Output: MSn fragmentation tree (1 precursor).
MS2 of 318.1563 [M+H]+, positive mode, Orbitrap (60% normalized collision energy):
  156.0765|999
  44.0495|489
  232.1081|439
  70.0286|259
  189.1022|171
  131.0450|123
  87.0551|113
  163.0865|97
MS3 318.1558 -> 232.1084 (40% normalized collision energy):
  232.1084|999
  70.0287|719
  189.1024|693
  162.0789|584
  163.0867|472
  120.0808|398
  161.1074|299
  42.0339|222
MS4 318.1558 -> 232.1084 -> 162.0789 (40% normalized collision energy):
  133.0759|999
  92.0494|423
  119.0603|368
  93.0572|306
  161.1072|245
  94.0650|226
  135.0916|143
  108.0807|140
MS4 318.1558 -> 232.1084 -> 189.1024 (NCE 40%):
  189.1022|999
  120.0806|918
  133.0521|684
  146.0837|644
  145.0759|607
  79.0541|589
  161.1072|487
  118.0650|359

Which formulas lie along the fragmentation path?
C15H20N5O3+ -(C3H6N2O)-> C12H14N3O2+ -(C3H4NO)-> C9H10N2O+
C15H20N5O3+ -(C3H6N2O)-> C12H14N3O2+ -(CHNO)-> C11H13N2O+
1. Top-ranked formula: C15H19N5O3
2. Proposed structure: Cc1nn(CCNC(=O)N2CCNC2=O)c(C)c1-c1ccco1
